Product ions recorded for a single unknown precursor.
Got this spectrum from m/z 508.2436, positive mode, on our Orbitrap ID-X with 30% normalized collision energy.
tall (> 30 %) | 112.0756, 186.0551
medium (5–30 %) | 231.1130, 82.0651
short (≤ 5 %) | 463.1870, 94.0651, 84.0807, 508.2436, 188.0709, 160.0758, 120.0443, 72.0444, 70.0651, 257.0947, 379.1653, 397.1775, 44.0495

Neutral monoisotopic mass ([M+H]+): 508.2436 - 1.0073 = 507.2363 Da
At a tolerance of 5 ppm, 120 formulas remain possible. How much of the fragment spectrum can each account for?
C22H34N7O5P +0.8 ppm, 100%
C28H33N3O6 -1.2 ppm, 100%
C29H29N7O2 -3.8 ppm, 100%
Fragments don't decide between C29H29N7O2 and C28H33N3O6 here. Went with C29H29N7O2 (-3.8 ppm, RDBE 19).
Given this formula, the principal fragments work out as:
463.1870 C27H23N6O2+, loss of dimethylamine or ethylamine (C2H7N)
231.1130 C13H15N2O2+, loss of C16H15N5
186.0551 C11H8NO2+, loss of C18H22N6
112.0756 C6H10NO+, loss of C23H20N6O
94.0651 C6H8N+, loss of C23H22N6O2
84.0807 C5H10N+, loss of C24H20N6O2
82.0651 C5H8N+, loss of C24H22N6O2
Structural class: Benzene and substituted derivatives / Anilides
Solution: JNK-IN-8 (C29H29N7O2), SMILES Cc1cc(NC(=O)c2cccc(NC(=O)C=CCN(C)C)c2)ccc1Nc1nccc(-c2cccnc2)n1.
